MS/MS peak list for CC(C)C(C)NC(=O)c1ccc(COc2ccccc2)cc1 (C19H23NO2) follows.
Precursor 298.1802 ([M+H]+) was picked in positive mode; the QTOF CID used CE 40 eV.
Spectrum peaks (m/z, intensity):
strong (>30%): 135.068 [C8H9NO+] 118.042 [C8H6O+] 106.066 [C7H8N+] 134.061 [C8H8NO+]
medium (5-30%): 90.047 [C7H6+] 92.062 [C7H8+] 91.055 [C7H7+]
weak (<5%): 77.039 [C6H5+] 107.049 [C7H7O+] 89.039 [C7H5+]
CCS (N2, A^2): 182.8
